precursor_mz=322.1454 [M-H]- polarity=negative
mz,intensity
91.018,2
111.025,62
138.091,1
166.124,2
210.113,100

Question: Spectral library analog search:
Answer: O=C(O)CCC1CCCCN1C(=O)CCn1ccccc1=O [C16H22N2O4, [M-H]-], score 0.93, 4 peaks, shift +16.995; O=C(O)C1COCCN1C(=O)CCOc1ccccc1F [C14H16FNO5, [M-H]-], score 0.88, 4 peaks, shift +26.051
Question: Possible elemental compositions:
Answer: C12H23ClFN5O2 (+0.8 ppm), C17H22FNO4 (-1.9 ppm), C14H22N5O2P (+4.8 ppm), C13H18FN7O2 (+6.4 ppm), C15H27F2NS2 (-8.1 ppm); 33 CHNOPSFCl formulas within 10 ppm
Question: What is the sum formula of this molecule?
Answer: C17H22FNO4
Question: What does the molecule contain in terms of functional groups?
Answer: carboxylic acid, amide, benzene ring, piperidine, aryl fluoride
Question: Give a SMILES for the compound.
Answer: c1cc(F)ccc1OCCC(=O)N1CCCC(CCC(=O)O)C1
Question: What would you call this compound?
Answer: 3-{1-[3-(4-fluorophenoxy)propanoyl]piperidin-3-yl}propanoic acid
Question: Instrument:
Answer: Bruker timsTOF Pro 2
Question: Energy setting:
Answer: 20/40/60 eV combined
Question: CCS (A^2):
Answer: 262.6
